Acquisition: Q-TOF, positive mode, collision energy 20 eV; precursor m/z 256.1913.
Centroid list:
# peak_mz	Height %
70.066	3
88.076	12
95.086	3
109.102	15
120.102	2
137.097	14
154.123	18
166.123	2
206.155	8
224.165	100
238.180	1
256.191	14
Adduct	[M+H]+
Neutral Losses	CH4O (methanol) to 224.165
Formula	C14H25NO3
Groups	amide; alcohol; methoxy
Smiles	COC(C)(CO)CNC(=O)CC1CC2CCC1C2
